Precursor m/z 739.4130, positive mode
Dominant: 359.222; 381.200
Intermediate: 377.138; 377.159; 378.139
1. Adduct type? [2M+Na]+
2. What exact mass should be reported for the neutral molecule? 358.2117
3. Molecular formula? C18H26N6O2
4. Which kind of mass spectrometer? Bruker timsTOF Pro 2
5. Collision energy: 20 eV
6. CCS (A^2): 268.0
